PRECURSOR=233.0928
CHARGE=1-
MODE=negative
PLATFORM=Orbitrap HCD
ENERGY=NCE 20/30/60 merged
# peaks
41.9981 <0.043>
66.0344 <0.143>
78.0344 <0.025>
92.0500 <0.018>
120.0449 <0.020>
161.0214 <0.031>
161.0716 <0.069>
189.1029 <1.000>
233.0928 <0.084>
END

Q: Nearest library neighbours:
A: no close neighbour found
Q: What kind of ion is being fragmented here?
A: [M-H]-
Q: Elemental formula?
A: C12H14N2O3
Q: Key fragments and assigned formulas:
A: 189.1029 C11H13N2O-; 161.0716 C9H9N2O-; 66.0344 C4H4N-
Q: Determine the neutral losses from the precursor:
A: CO2 (carbon dioxide) to 189.1029
Q: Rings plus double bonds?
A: 7
Q: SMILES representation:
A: CC1(NC(=O)c2cccc(C(=O)O)n2)CCC1
